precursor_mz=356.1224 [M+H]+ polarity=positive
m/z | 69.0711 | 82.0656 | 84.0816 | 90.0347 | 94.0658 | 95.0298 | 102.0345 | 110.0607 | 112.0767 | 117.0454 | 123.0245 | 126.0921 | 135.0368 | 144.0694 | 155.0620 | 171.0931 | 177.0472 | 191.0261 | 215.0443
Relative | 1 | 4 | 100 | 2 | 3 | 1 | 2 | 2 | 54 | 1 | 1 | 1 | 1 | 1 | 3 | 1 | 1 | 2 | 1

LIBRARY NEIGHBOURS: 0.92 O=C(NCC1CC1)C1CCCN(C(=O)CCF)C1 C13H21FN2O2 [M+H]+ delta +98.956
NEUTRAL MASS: 355.1144
FORMULA: C16H16F3N3O3
FRAGMENTS: 112.0767 C6H10NO+, 84.0816 C5H10N+, 82.0656 C5H8N+
DIAGNOSTIC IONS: 84.0816 = tetrahydropyridinium (piperidine type)
SMILES: CC(=O)N1CCCC(c2nc(-c3ccccc3OC(F)(F)F)no2)C1
INSTRUMENT: Bruker timsTOF Pro 2
COLLISION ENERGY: 60 eV
CCS: 169.4
